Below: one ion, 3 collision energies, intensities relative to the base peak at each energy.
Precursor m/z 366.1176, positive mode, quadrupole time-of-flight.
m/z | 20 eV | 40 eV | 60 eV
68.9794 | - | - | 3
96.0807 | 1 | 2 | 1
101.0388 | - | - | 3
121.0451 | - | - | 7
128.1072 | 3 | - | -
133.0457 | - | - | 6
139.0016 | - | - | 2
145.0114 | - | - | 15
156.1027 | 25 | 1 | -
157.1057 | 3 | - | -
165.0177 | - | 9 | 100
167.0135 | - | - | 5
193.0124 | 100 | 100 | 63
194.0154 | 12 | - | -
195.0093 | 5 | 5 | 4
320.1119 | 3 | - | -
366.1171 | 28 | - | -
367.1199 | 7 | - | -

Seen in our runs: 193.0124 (C10H6FOS+) tops the low-energy scan, 165.0177 (C8H5O4+) tops the high-energy scan.
Which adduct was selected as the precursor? [M+H]+. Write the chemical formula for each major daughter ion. 193.0124 C10H6FOS+, 165.0177 C8H5O4+, 156.1027 C8H14NO2+. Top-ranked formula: C18H20FNO4S. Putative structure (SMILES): COCC1(C(=O)O)CCN(C(=O)c2sc3cc(F)ccc3c2C)CC1.
